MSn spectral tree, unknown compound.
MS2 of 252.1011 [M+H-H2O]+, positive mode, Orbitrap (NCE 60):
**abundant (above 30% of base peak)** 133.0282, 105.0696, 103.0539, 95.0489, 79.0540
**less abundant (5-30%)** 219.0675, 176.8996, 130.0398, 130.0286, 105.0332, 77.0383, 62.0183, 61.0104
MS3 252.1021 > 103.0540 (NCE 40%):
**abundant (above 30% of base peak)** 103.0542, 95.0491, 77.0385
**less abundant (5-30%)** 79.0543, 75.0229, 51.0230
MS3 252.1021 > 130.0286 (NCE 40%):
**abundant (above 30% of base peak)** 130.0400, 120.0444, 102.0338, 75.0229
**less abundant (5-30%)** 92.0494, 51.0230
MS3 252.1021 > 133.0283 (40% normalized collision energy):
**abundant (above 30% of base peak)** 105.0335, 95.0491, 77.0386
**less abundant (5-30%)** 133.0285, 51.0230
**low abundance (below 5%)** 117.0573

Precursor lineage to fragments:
C16H14NO2+ -(C8H7NO2)-> C8H7+
C16H14NO2+ -(C8H10O)-> C8H4NO+
C16H14NO2+ -(C8H9N)-> C8H5O2+
Determine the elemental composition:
C16H15NO3
What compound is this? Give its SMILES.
Cc1cccc(C)c1NC(=O)c1ccccc1C(=O)O
Library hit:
Ftaxilide
